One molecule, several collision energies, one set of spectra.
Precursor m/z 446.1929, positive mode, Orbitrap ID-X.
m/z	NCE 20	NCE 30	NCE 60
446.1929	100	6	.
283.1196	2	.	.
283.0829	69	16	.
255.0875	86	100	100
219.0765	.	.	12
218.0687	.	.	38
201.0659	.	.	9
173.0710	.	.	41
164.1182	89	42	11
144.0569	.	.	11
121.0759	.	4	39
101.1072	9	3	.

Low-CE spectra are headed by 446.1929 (C23H24N7O3+); high-CE spectra are headed by 255.0875 (C13H11N4O2+).
- Ion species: [M+H]+
- Major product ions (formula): 283.0829 C14H11N4O3+; 255.0875 C13H11N4O2+; 173.0710 C10H9N2O+; 164.1182 C9H14N3+; 121.0759 C7H9N2+
- Best-fit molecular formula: C23H23N7O3
- Structure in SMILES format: COc1ccc(-c2cc3c(=O)n(CC(=O)N4CCN(c5ccccn5)CC4)ncn3n2)cc1
